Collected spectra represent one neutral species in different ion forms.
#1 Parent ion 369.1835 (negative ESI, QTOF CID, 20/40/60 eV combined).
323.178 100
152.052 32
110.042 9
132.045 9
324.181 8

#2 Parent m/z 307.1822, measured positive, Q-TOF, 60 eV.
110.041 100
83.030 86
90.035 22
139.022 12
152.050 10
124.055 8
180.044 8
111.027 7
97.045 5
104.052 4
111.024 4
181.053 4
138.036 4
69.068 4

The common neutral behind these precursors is 324.1853 from 369.1835 as [M+HCOO]-, 324.1855 from 307.1822 as [M+H-H2O]+.
Q: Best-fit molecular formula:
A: C17H25FN2O3
Q: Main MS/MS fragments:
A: from the [M+H-H2O]+ precursor, 181.053 C9H8FNO2+; 138.036 C7H5FNO+; 124.055 C7H7FN+; 110.041 C6H5FN+; 97.045 C6H6F+
Q: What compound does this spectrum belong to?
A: 5-acetamido-2-fluoro-N-(2-hydroxy-2,5-dimethylhexyl)benzamide
Q: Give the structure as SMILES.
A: CC(=O)Nc1ccc(F)c(C(=O)NCC(C)(O)CCC(C)C)c1
